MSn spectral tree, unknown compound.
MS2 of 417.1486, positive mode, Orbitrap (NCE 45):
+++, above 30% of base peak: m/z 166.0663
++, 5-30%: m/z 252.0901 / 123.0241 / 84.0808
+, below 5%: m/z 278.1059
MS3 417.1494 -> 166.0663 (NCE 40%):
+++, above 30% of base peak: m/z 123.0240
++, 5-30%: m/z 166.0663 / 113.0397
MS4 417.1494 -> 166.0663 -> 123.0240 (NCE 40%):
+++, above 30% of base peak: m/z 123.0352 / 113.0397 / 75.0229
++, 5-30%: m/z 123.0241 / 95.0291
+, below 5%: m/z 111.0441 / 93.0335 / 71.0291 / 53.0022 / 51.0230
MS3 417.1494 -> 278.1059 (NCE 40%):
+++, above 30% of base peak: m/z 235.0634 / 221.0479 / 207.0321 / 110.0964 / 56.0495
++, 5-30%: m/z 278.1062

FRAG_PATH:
C21H23ClFN4O2+ -(C12H14ClN3O)-> C9H9FNO+ -(C2H5N)-> C7H4FO+
C21H23ClFN4O2+ -(C7H6FNO)-> C14H17ClN3O+
Which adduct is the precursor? [M+H]+
Neutral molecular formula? C21H22ClFN4O2
Best-matching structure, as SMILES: O=C(NCCN1CCC(n2c(=O)[nH]c3cc(Cl)ccc32)CC1)c1ccc(F)cc1
Identify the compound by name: Halopemide
